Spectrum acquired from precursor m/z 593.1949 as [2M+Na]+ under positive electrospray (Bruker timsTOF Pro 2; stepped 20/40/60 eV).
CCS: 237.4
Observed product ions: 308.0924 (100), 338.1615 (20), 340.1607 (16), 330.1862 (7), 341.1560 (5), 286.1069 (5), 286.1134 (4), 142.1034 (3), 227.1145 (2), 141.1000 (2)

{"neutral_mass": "285.1026", "formula": "C14H12FN5O", "rdbe": "11"}
